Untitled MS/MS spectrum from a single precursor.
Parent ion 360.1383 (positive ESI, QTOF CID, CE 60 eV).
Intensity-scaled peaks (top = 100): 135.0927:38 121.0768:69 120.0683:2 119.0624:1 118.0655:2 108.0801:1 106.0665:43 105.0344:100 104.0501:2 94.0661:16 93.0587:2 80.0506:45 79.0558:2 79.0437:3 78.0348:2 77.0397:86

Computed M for [M+H]+: 360.1383 - 1.0073 = 359.1310
Of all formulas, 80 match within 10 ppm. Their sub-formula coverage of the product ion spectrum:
C11H21N9OS2 -0.1 ppm, 100%
C16H15F2N7O +1.1 ppm, 100%
C18H21N3O3S +1.8 ppm, 100%
C13H16F3N7O2 -2.0 ppm, 100%
C16H23F2N3S2 +2.4 ppm, 100%
Both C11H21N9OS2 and C18H21N3O3S rationalize the MS/MS pattern to the same extent, and the correct formula is C18H21N3O3S (+1.8 ppm, RDBE 10).
Can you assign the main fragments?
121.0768 C7H9N2+, loss of C11H13NO3S
106.0665 C7H8N+, loss of C11H14N2O3S
105.0344 C7H5O+, loss of C11H17N3O2S; benzoyl
80.0506 C5H6N+, loss of C13H16N2O3S
77.0397 C6H5+, loss of C12H17N3O3S; phenyl
Proposed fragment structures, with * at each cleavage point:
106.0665 *C(C)c1ccncc1
105.0344 *C(=O)c1ccccc1
80.0506 *c1ccncc1
77.0397 *c1ccccc1
Result: 1-benzoyl-N-methyl-N-[1-(pyridin-4-yl)ethyl]azetidine-3-sulfonamide | C18H21N3O3S | CC(c1ccncc1)N(C)S(=O)(=O)C1CN(C(=O)c2ccccc2)C1
